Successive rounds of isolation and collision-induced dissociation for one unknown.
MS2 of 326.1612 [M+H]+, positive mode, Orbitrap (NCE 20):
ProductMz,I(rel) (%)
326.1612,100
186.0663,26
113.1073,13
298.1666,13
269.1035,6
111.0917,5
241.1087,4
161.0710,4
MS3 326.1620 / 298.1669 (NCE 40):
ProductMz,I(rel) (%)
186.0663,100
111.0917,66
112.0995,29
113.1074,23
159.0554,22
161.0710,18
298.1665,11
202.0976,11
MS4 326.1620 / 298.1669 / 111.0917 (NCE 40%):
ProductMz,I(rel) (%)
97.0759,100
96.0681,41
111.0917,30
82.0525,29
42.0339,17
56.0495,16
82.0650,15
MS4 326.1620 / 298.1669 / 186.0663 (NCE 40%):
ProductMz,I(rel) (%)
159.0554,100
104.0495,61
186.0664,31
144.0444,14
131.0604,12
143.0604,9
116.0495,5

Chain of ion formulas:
C17H20N5O2+, minus CO gives C16H20N5O+, minus C10H9N3O gives C6H11N2+
C17H20N5O2+, minus CO gives C16H20N5O+, minus C6H12N2 gives C10H8N3O+
Question: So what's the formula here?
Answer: C17H19N5O2
Question: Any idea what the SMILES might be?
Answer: Cc1ccc(-n2cnnc2)c(C(=O)N2CCN(C3CC3)C(=O)C2)c1
